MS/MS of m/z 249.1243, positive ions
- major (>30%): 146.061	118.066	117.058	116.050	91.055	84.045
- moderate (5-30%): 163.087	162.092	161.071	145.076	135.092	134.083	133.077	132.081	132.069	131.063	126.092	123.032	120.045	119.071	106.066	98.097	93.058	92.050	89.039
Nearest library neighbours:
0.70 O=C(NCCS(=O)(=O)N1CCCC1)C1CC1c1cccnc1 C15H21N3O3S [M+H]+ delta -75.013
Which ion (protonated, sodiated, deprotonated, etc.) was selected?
[M+H]+
Neutral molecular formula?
C13H16N2O3
Q: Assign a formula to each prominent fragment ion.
163.087 C9H11N2O+, 146.061 C9H8NO+, 133.077 C8H9N2+, 106.066 C7H8N+, 84.045 C4H6NO+
What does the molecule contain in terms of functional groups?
carboxylic acid; amide; pyridine
Structure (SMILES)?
CC(C)N(C(=O)c1ccnc(C(=O)O)c1)C1CC1
MS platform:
Bruker timsTOF Pro 2
Which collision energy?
40 eV
Collision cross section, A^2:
159.3
